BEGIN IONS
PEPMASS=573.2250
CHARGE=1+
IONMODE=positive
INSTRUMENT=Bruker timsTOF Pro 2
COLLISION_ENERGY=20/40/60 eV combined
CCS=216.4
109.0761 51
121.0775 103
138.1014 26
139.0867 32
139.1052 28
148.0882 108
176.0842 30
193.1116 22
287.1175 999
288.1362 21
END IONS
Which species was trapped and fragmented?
[2M+H]+
Neutral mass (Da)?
286.1100
Provide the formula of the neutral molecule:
C11H18N4O3S
Annotate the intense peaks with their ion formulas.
287.1175 C11H19N4O3S+; 148.0882 C8H10N3+; 121.0775 C7H9N2+; 109.0761 C6H9N2+
Substructures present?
amide; sulfonamide; pyrrolidine; pyrazole
Candidate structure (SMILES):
CCS(=O)(=O)NCC(=O)N1CCCC1c1ccn[nH]1
